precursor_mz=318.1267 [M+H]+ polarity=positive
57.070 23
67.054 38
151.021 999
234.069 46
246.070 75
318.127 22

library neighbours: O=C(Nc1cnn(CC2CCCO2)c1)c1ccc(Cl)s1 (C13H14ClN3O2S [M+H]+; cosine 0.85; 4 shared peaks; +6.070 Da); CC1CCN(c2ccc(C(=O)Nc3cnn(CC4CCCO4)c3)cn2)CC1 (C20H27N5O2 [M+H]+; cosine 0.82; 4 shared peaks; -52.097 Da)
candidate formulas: C8H23N5O4S2 (+0.9 ppm), C16H19N3O2S (-1.2 ppm), C11H20ClN7S (+1.5 ppm), C11H19F4N3OS (+2.9 ppm); 25 CHNOPSFCl formulas within 5 ppm
formula: C16H19N3O2S
fragments: 246.070 C12H12N3OS+; 234.069 C11H12N3OS+; 151.021 C8H7OS+; 67.054 C5H7+
smiles: CSc1ccccc1C(=O)Nc1cnn(C2CCOCC2)c1
instrument: Orbitrap ID-X
collision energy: NCE 30%
